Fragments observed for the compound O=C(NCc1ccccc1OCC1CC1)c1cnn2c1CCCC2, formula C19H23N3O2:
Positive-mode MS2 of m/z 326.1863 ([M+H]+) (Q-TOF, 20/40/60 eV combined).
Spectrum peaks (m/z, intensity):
{[149.072, 100%] = C8H9N2O+ / [272.140, 24%] = C15H18N3O2+ / [166.098, 20%] = C8H12N3O+ / [161.097, 19%] = C11H13O+ / [326.187, 15%] = C19H24N3O2+ / [107.050, 12%] = C7H7O+ / [133.066, 9%] = C9H9O+ / [119.050, 9%] = C8H7O+ / [91.055, 7%] = C7H7+ / [177.139, 7%] / [123.092, 6%] = C7H11N2+ / [220.145, 5%]}
